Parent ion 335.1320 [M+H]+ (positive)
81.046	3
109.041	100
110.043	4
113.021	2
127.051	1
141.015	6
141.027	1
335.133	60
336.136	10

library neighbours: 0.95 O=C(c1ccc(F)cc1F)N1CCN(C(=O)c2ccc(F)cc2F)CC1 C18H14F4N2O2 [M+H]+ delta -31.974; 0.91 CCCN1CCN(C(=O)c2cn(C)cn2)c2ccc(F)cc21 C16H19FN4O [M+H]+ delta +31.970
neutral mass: 334.1241
candidate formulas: C10H22Cl2F2N6 (-1.1 ppm), C16H16F2N4O2 (+1.8 ppm), C9H21F3N6S2 (+7.8 ppm); 68 CHNOPSFCl formulas within 10 ppm
formula: C16H16F2N4O2
fragments: 141.015 C7H3F2O+
smiles: Cn1cnc(C(=O)N2CCN(C(=O)c3ccc(F)c(F)c3)CC2)c1
instrument: Bruker timsTOF Pro 2
collision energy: stepped 20/40/60 eV
ccs: 174.9
